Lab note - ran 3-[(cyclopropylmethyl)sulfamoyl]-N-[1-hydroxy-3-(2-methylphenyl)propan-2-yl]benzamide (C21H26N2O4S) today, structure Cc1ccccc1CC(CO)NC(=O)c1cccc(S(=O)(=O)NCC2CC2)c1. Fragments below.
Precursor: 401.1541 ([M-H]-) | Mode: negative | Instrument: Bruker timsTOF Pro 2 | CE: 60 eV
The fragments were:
strong (>30%): 134.028 [C4H8NO2S-]
medium (5-30%): 279.080 [C13H15N2O3S-] 252.071 [C12H14NO3S-] 210.060 [C10H12NO2S-] 174.090 161.999 160.042 [C9H6NO2-] 146.061 [C9H8NO-] 141.004 [C6H5O2S-] 132.045 [C8H6NO-] 106.066 105.070 [C8H9-] 93.033 84.010 [C3H2NO2-] 64.970 [HO2S-] 63.962 [O2S-]
weak (<5%): 146.095 133.021 [C4H7NO2S-] 132.048
CCS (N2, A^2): 195.5
